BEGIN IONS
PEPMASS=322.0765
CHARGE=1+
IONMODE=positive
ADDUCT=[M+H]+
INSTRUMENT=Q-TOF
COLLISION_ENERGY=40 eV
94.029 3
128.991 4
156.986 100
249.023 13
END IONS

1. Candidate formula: C15H13ClFN3O2
2. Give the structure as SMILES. CN(C)C(=O)c1cc(NC(=O)c2cc(F)cc(Cl)c2)ccn1
